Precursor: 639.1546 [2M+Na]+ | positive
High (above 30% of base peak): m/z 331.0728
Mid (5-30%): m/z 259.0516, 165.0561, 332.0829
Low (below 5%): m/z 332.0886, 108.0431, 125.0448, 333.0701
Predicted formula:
C14H16N2O4S
Ion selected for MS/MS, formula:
C28H32N4NaO8S2+
Interpreted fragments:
108.0431 C4H7NNaO+
DBE:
8
In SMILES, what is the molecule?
Cc1ccc2cccnc2c1S(=O)(=O)N(C)CCC(=O)O
Title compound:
3-(N-methyl-7-methylquinoline-8-sulfonamido)propanoic acid
Which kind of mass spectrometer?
Bruker timsTOF Pro 2
CE:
60 eV
CCS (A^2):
236.7
